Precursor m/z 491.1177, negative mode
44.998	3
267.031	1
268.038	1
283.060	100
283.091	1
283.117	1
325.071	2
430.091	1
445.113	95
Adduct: [M+HCOO]-
Neutral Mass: 446.1213
Formula: C22H22O10
Precursor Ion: C23H23O12-
Class: Flavonoids
Smiles: COc1c(OC2OC(CO)C(O)C(O)C2O)cc2oc(-c3ccccc3)cc(=O)c2c1O
Name: Oroxylin 7-O-glucoside
Instrument: Orbitrap ID-X
Collision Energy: NCE 20
